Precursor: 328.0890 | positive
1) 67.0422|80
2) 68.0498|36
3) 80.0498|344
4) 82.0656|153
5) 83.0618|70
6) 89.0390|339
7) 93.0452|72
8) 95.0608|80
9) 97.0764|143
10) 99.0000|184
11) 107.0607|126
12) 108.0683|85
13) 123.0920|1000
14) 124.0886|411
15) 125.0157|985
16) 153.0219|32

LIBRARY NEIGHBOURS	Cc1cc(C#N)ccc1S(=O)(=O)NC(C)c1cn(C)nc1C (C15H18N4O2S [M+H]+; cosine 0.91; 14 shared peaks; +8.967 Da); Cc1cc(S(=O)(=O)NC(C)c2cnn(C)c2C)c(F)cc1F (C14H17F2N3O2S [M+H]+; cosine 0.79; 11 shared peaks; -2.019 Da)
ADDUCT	[M+H]+
CANDIDATE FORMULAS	C8H17ClF3N3O5 (+2.6 ppm), C14H18ClN3O2S (+2.7 ppm), C12H14F5N3S (-3.5 ppm), C9H19Cl2N7S (+5.4 ppm), C9H15F6N3OS (-7.0 ppm); 72 CHNOPSFCl formulas within 10 ppm
FORMULA	C14H18ClN3O2S
FRAGMENTS	125.0157 C7H6Cl+, 123.0920 C7H11N2+, 80.0498 C5H6N+
DIAGNOSTIC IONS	125.0157 = chlorobenzyl
RDBE	7
SMILES	Cc1ccc(S(=O)(=O)NC(C)c2cn(C)nc2C)cc1Cl
INSTRUMENT	Bruker timsTOF Pro 2
COLLISION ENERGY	60 eV
CCS	176.2
